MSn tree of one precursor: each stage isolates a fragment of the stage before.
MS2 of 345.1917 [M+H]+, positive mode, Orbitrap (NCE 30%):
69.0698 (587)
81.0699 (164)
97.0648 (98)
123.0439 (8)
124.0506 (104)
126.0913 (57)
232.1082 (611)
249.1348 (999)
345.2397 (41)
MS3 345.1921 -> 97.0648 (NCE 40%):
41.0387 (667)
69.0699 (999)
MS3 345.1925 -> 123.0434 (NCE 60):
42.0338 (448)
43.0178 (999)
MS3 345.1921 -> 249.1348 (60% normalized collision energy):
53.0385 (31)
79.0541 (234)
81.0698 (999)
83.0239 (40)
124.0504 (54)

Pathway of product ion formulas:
C18H25N4O3+ -(C12H16N4O2)-> C6H9O+
C18H25N4O3+ -(C6H8O)-> C12H17N4O2+
Neutral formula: C18H24N4O3. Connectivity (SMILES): Cc1nc(-c2noc(C3CCC(NC(=O)C4CCCC4)CC3)n2)co1.
